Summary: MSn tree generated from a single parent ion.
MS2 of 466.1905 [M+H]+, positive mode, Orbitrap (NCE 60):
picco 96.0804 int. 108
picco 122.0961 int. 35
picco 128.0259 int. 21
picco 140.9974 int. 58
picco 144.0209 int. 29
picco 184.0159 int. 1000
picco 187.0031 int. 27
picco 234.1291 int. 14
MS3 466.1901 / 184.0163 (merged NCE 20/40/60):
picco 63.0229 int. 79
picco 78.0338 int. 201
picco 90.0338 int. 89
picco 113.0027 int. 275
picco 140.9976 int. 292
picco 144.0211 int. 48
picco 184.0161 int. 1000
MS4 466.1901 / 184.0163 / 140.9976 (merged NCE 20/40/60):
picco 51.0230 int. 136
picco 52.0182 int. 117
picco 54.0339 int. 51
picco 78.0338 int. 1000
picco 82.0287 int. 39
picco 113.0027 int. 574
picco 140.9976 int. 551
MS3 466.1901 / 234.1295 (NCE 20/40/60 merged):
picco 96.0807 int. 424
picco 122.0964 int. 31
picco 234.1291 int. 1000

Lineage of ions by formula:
C23H30ClFN3O4+, minus C15H23FN2O2 gives C8H7ClNO2+, minus C2H3O gives C6H4ClNO+
C23H30ClFN3O4+, minus C9H13ClN2O3 gives C14H17FNO+
Formula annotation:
C23H29ClFN3O4
Annotated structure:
COc1cc(N)c(Cl)cc1C(=O)NC1CCN(CCCOc2ccc(F)cc2)CC1OC
Assigned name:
cisapride
